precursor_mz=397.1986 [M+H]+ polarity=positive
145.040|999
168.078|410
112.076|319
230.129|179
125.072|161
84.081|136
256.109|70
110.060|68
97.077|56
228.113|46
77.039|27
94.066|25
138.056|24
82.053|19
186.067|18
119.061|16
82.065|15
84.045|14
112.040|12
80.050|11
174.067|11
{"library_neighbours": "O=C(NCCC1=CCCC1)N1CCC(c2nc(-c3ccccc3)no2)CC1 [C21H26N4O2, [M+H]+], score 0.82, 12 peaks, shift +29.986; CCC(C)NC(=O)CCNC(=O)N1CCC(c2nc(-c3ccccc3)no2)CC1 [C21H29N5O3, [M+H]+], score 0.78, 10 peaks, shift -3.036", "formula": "C20H24N6O3", "fragments": "256.109 C14H14N3O2+; 230.129 C13H16N3O+; 168.078 C7H10N3O2+; 145.040 C8H5N2O+; 125.072 C6H9N2O+; 112.076 C6H10NO+; 110.060 C6H8NO+; 84.081 C5H10N+", "name": "N-[3-(3-methyl-1,2,4-oxadiazol-5-yl)propyl]-4-(3-phenyl-1,2,4-oxadiazol-5-yl)piperidine-1-carboxamide", "smiles": "Cc1noc(CCCNC(=O)N2CCC(c3nc(-c4ccccc4)no3)CC2)n1", "instrument": "Bruker timsTOF Pro 2", "collision_energy": "40 eV", "ccs": "185.6"}
